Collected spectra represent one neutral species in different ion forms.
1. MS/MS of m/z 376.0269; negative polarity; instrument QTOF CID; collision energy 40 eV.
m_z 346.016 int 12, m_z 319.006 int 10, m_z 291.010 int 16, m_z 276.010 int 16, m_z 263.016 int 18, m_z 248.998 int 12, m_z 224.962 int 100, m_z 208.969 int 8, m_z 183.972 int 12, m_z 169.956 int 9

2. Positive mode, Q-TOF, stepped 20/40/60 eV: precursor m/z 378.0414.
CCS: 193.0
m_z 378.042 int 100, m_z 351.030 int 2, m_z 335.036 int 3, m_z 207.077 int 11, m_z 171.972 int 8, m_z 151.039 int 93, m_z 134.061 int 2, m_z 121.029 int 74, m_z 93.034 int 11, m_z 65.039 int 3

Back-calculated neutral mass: 377.0342 from 376.0269 as [M-H]-; 377.0341 from 378.0414 as [M+H]+.
{"formula": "C17H13Cl2N3O3", "fragments": "from the [M-H]- precursor, 346.016 C16H10Cl2N3O2-, 319.006 C15H9Cl2N2O2-, 276.010 C13H8Cl2N3-, 208.969 C9H3Cl2N2-", "name": "N-[1-(2,4-dichlorophenyl)-1H-pyrazol-4-yl]-4H,6H,7H-furo[3,4-c]pyran-1-carboxamide", "smiles": "O=C(Nc1cnn(-c2ccc(Cl)cc2Cl)c1)c1occ2c1CCOC2"}
